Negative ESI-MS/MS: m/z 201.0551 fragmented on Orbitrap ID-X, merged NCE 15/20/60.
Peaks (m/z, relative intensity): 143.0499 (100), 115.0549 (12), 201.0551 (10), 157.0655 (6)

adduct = [M-H]-
neutral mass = 202.0630
candidate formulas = C10H12F2S (-2.0 ppm), C12H10O3 (-3.1 ppm), C5H7FN6O2 (+4.6 ppm); 7 CHNOPSFCl formulas within 5 ppm
formula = C12H10O3
fragments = 157.0655 C11H9O-; 143.0499 C10H7O-; 115.0549 C9H7-
rdbe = 8
class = Benzene and substituted derivatives / Phenoxyacetic acid derivatives
smiles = O=C(O)COc1ccc2ccccc2c1
name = 2-Naphthoxyacetic acid
